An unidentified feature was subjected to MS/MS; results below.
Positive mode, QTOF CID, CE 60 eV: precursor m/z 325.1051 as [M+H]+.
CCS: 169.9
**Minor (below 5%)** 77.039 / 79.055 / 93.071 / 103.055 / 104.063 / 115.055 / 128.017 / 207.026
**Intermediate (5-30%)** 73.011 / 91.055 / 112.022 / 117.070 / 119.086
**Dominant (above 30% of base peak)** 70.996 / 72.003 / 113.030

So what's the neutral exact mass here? 324.0966. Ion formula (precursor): C15H21N2O2S2+. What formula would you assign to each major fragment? 119.086 C9H11+; 117.070 C9H9+; 113.030 C5H7NS+; 112.022 C5H6NS+; 104.063 C8H8+; 103.055 C8H7+; 91.055 C7H7+; 77.039 C6H5+. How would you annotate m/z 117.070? C9H9+. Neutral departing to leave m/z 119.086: C6H10N2O2S2. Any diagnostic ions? 91.055 = benzyl/tropylium; 77.039 = phenyl. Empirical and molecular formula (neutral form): C15H20N2O2S2. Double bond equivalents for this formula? 7. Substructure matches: sulfonamide; benzene ring; thiazole. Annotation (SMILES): Cc1ccc(C(C)N(C)S(=O)(=O)c2sc(C)nc2C)cc1.
